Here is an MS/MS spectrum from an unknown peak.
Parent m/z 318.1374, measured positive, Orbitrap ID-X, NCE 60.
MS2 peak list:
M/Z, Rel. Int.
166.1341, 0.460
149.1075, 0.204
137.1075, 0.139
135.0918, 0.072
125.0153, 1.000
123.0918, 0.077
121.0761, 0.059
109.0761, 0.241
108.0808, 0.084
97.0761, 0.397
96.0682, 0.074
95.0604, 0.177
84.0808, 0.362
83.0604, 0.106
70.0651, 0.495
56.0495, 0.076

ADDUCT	[M+H]+
FORMULA	C17H20ClN3O
SMILES	Cn1cncc1C1CCCN(C(=O)Cc2ccccc2Cl)C1
